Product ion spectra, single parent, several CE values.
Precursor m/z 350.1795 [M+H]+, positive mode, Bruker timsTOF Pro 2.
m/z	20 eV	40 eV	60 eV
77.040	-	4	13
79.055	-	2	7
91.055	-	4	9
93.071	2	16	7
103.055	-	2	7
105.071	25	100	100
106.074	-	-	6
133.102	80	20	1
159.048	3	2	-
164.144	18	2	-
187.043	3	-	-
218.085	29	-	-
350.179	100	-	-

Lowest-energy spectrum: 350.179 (C19H28NO3S+) on top. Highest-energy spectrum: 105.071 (C8H9+) on top.
- Peak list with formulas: 218.085 C9H16NO3S+, 164.144 C11H18N+, 133.102 C10H13+, 105.071 C8H9+, 93.071 C7H9+, 77.040 C6H5+
- Predicted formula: C19H27NO3S
- Structural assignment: Cc1ccc(CC(C)N(C)C(=O)C2CC23CCS(=O)(=O)CC3)cc1
- Name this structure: N-methyl-N-[1-(4-methylphenyl)propan-2-yl]-6,6-dioxo-6lambda6-thiaspiro[2.5]octane-1-carboxamide
